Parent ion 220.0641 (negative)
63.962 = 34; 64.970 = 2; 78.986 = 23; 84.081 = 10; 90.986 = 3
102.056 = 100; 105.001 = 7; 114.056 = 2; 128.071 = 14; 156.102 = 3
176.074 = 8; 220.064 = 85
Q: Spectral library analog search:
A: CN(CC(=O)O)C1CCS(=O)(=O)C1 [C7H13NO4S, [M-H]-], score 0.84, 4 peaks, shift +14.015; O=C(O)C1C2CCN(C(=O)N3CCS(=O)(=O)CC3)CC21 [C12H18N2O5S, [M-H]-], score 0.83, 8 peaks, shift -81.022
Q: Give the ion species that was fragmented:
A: [M-H]-
Q: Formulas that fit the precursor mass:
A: C9H8FN5O (+0.4 ppm), C9H16FNS2 (+2.5 ppm), C11H12ClN3 (-2.7 ppm), C8H15NO4S (-3.6 ppm), C6H9F2N5O2 (-4.8 ppm)
Q: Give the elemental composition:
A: C8H15NO4S
Q: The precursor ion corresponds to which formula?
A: C8H14NO4S-
Q: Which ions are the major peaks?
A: 128.071 C6H10NO2-; 102.056 C4H8NO2-; 84.081 C5H10N-; 78.986 CH3O2S-; 63.962 O2S-
Q: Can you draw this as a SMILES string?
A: CC(C)(C(=O)O)N1CCS(=O)(=O)CC1
Q: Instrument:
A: Orbitrap ID-X, MSn scans merged into one pseudo-MS2
Q: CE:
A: stepped or merged NCE 20/30/40/60
